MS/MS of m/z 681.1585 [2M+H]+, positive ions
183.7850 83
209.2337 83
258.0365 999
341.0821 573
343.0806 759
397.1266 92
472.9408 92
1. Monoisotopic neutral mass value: 340.0761
2. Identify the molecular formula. C14H17ClN4O2S
3. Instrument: Bruker timsTOF Pro 2
4. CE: 40 eV
5. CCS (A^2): 242.1
